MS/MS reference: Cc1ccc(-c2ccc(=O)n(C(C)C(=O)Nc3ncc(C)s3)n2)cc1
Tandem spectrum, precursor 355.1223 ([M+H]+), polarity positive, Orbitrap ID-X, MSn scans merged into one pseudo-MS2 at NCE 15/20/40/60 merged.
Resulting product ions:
44.979 -> 11; 73.010 -> 13; 80.013 -> 5 (C4H2NO+); 91.054 -> 15 (C7H7+); 115.032 -> 28 (C4H7N2S+);
118.065 -> 4; 142.065 -> 6; 143.073 -> 4; 144.081 -> 8; 168.081 -> 5;
185.107 -> 11 (C12H13N2+); 187.087 -> 4 (C11H11N2O+); 196.076 -> 4 (C13H10NO+); 198.079 -> 5 (C12H10N2O+); 213.102 -> 100 (C13H13N2O+);
241.097 -> 66 (C14H13N2O2+)
